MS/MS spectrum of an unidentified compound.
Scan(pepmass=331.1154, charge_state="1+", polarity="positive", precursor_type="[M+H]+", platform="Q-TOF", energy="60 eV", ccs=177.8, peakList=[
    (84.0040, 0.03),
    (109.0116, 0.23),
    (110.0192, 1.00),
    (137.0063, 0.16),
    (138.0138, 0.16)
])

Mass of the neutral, [M+H]+ basis: 331.1154 - 1.0073 = 330.1081 Da
10 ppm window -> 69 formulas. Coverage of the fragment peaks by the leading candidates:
C22H18OS +0.9 ppm, 100%
C19H19FO2S -2.6 ppm, 100%
C14H22N2O3S2 +2.8 ppm, 100%
C17H13F3N4 -3.4 ppm, 100%
Coverage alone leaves C14H22N2O3S2 and C22H18OS tied. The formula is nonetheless C14H22N2O3S2 (+2.8 ppm, RDBE 5).
Annotated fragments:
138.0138 C7H6OS+, loss of C7H17N2O2S
137.0063 C7H5OS+, loss of C7H18N2O2S
110.0192 C6H6S+, loss of C8H17N2O3S
109.0116 C6H5S+, loss of C8H18N2O3S
Note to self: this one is Cc1sc(C(=O)N2CC(C)NC(C)C2)cc1CS(C)(=O)=O, C14H22N2O3S2.
